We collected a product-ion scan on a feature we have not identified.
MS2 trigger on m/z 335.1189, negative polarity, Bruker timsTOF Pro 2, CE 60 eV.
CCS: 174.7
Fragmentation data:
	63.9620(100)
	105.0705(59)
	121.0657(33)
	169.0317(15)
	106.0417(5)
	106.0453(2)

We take [M-H]-, so the intact neutral weighs 335.1189 + 1.0073 = 336.1262 Da.
Neutral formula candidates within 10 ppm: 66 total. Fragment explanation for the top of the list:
C15H20N4O3S +1.7 ppm, 100%
C12H21FN4O4S -1.7 ppm, 100%
C13H25N2O4PS -3.2 ppm, 100%
C14H24O7S +5.7 ppm, 100%
Product-ion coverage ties C15H20N4O3S with C14H24O7S; formula assigned as C15H20N4O3S (+1.7 ppm, RDBE 8).
Interpretation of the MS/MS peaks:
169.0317 C8H9O2S-, loss of C7H10N4O
106.0417 C5H4N3-, loss of C10H15NO3S
105.0705 C8H9-, loss of C7H10N4O3S
63.9620 O2S-, loss of C15H19N4O
Best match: 4-(3-ethylbenzenesulfonamido)-3-(propan-2-yl)-1H-pyrazole-5-carboxamide (C15H20N4O3S), SMILES O=C(N)c1[nH]nc(C(C)C)c1NS(=O)(=O)c1cccc(CC)c1
